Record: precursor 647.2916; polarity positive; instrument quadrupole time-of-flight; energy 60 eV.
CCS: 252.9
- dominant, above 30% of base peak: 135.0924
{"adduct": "[2M+H]+", "formula": "C14H21N5O2S", "fragments": "135.0924 C8H11N2+", "rdbe": "7", "groups": "sulfonamide; imidazole", "smiles": "Cc1nc(S(=O)(=O)N(C)Cc2cn3c(n2)CCCC3)cn1C"}
